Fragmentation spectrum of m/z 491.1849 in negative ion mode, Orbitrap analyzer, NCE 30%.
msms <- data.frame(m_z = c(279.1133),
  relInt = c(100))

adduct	[M+Cl]-
candidate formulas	C24H32ClF3N2O (-0.1 ppm), C27H28N4O3 (-1.4 ppm), C19H29FN6O6 (+4.9 ppm); 84 CHNOPSFCl formulas within 5 ppm
formula	C27H28N4O3
fragments	279.1133 C17H15N2O2-
smiles	Cc1ccc(CNC(=O)c2cccc(CNC(=O)Nc3ccc4c(c3)CCC(=O)N4C)c2)cc1
